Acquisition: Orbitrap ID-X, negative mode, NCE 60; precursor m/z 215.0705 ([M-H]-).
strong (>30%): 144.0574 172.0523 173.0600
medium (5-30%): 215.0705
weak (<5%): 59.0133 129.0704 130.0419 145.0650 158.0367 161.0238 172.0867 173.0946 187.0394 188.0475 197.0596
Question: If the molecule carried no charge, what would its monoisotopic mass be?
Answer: 216.0786
Question: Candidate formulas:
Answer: C8H13ClN4O (-0.1 ppm), C7H13N4O2P (+0.8 ppm), C8H12F4O2 (+2.0 ppm), C13H12O3 (-4.0 ppm); 6 CHNOPSFCl formulas within 5 ppm
Question: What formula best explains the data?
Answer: C13H12O3
Question: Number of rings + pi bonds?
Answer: 8
Question: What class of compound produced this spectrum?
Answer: Naphthalenes
Question: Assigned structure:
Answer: CC(=O)c1c(C)cc2cccc(O)c2c1O
Question: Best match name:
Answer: Nepodin
Question: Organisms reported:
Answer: Rumex japonicus, Stypandra glauca and 15 more
